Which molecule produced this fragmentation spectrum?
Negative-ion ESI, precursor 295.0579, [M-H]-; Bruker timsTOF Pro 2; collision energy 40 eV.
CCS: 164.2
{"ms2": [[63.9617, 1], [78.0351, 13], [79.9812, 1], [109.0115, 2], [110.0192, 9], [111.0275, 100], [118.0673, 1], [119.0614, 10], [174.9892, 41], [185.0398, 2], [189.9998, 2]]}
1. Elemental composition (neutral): C13H16N2O2S2
2. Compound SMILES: Cc1cc(S(=O)(=O)NC(C)c2cccnc2)c(C)s1
3. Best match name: 2,5-dimethyl-N-[1-(pyridin-3-yl)ethyl]thiophene-3-sulfonamide
